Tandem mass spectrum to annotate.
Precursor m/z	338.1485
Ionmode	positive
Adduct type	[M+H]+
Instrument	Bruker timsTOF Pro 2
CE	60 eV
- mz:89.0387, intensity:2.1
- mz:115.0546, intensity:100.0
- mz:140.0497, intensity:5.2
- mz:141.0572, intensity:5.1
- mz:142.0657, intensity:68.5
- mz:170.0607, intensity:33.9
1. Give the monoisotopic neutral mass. 337.1402
2. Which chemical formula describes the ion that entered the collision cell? C17H19F3N3O+
3. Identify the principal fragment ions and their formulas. 170.0607 C11H8NO+; 142.0657 C10H8N+; 141.0572 C10H7N+; 140.0497 C10H6N+
4. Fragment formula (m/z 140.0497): C10H6N+
5. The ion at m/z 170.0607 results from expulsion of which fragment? C6H11F3N2
6. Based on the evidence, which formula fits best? C17H18F3N3O
7. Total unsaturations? 9
8. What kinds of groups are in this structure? amide, primary amine, benzene ring, pyridine, piperidine, trifluoromethyl
9. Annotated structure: Cc1ccc2cccc(C(=O)N3CC(N)CCC3C(F)(F)F)c2n1
